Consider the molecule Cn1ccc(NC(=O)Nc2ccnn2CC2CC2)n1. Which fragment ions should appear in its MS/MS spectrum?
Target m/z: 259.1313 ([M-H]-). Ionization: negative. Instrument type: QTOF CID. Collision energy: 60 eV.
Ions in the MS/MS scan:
[65.0154, 5]
[81.0342, 100]
[82.0415, 27]
